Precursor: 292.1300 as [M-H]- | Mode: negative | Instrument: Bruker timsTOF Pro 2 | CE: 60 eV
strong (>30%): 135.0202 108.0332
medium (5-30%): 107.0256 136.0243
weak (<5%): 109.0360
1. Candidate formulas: C14H19N3O4 (-1.0 ppm), C11H20FN3O5 (-4.9 ppm), C14H22ClF2NO (+5.0 ppm); 21 CHNOPSFCl formulas within 10 ppm
2. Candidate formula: C14H19N3O4
3. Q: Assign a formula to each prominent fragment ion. 135.0202 C6H3N2O2-; 108.0332 C5H4N2O-; 107.0256 C5H3N2O-
4. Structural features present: amide, lactam, alcohol, methoxy, pyridine
5. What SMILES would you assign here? C1CCCC(O)C(=O)N1CC(=O)Nc1ccc(OC)nc1
6. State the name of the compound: 2-(3-hydroxy-2-oxoazepan-1-yl)-N-(6-methoxypyridin-3-yl)acetamide
